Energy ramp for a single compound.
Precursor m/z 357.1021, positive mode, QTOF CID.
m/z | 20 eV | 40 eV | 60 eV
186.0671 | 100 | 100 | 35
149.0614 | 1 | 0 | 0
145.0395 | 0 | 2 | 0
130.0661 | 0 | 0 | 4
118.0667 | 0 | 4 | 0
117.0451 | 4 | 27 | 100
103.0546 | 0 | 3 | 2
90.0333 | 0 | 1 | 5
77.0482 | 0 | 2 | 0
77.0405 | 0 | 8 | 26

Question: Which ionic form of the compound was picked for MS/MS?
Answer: [M+H]+
Question: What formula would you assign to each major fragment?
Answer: 186.0671 C10H8N3O+
Question: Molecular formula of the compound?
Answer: C17H16N4O3S
Question: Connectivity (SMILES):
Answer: Cc1nn(-c2ccccc2)nc1C(=O)Nc1cccc(S(C)(=O)=O)c1
Question: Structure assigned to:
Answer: N-(3-methanesulfonylphenyl)-5-methyl-2-phenyl-2H-1,2,3-triazole-4-carboxamide
